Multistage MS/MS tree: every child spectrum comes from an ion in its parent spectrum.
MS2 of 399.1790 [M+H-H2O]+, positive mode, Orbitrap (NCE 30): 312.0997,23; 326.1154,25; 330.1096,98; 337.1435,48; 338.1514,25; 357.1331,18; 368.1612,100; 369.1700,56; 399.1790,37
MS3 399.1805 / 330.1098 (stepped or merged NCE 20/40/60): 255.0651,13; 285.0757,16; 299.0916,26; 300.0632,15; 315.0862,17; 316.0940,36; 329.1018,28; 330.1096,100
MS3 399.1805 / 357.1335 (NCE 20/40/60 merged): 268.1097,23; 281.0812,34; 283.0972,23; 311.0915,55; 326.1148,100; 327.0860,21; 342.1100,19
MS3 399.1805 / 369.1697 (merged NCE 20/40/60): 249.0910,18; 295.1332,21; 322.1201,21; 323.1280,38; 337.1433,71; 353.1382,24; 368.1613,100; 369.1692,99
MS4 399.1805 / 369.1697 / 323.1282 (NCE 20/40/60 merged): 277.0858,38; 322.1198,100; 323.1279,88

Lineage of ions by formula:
C23H27O6+, minus C5H9 gives C18H18O6+
C23H27O6+, minus C3H6 gives C20H21O6+
C23H27O6+, minus CH2O gives C22H25O5+, minus C2H6O gives C20H19O4+
Q: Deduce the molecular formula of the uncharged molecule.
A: C23H28O7
Q: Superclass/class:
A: Tannins / Hydrolyzable tannins
Q: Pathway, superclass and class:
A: Shikimates and Phenylpropanoids > Lignans
Q: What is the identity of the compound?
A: Besigomsin
Q: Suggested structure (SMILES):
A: COc1cc2c(c(OC)c1OC)-c1c(cc3c(c1OC)OCO3)CC(C)C(C)(O)C2
Q: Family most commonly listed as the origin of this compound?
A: Schisandraceae
